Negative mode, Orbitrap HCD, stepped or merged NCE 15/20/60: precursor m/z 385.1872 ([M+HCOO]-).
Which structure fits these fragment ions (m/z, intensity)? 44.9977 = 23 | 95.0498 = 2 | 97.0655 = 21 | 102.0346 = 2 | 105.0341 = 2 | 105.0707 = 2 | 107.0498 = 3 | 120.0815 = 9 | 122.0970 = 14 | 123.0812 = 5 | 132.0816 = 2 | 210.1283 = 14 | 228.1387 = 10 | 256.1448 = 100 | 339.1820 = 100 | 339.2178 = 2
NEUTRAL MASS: 340.1899
PRECURSOR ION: C20H25N4O4-
FRAGMENTS: 339.1820 C19H23N4O2-, 256.1448 C15H18N3O-, 97.0655 C6H9O-
FORMULA: C19H24N4O2
SMILES: O=C(NC1CC1)C(c1ccccc1)n1cc(C2(O)CCCCC2)nn1
